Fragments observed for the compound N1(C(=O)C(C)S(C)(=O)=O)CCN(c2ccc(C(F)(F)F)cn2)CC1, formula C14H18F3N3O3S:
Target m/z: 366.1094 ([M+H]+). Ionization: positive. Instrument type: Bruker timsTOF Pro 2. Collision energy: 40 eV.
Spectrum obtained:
# >30%
163.0482	175.0483	187.0483	189.0638
# 5-30%
68.0496	98.0603	99.0681	100.0755	135.0115	215.0796	232.1059	366.1100
Ion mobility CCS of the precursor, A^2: 172.2
